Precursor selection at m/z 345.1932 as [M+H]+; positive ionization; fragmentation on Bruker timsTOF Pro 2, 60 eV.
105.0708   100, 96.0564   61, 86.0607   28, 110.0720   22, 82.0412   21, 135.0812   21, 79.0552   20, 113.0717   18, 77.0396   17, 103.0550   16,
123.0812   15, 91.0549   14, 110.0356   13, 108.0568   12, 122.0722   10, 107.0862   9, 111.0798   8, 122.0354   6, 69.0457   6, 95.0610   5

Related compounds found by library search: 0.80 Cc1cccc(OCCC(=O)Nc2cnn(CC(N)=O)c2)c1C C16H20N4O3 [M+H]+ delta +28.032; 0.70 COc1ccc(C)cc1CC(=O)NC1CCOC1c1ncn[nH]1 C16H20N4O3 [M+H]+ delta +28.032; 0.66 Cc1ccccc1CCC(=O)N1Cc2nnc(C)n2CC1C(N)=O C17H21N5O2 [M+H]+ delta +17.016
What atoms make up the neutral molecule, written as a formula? C18H24N4O3
Formula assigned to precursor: C18H25N4O3+
Fragment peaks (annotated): 105.0708 C8H9+, 96.0564 C4H6N3+, 86.0607 C4H8NO+
From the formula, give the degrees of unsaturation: 9
Structure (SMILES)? Cc1cc(C)cc(OCCC(=O)Nc2cnn(CC(=O)N(C)C)c2)c1
